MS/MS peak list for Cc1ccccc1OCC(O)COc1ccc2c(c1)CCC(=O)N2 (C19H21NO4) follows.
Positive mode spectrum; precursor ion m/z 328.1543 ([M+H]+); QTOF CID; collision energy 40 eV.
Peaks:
91.055 386 C7H7+
109.065 346 C7H9O+
119.086 177 C9H11+
121.066 163 C8H9O+
122.061 538 C7H8NO+
134.061 257 C8H8NO+
146.061 460 C9H8NO+
148.077 275 C9H10NO+
162.056 251 C9H8NO2+
163.064 379 C9H9NO2+
164.071 793 C9H10NO2+
174.092 999 C11H12NO+
176.072 626 C10H10NO2+
190.087 213 C11H12NO2+
204.102 520 C12H14NO2+
